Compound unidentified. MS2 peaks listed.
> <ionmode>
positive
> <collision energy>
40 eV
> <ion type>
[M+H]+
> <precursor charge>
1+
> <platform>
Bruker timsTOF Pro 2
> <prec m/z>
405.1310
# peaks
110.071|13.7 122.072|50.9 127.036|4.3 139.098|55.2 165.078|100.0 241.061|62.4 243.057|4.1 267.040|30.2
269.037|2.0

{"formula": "C18H18F2N6OS", "smiles": "Cc1nc(NC(=O)NCc2nnc3n2CCC3)sc1Cc1ccc(F)cc1F"}
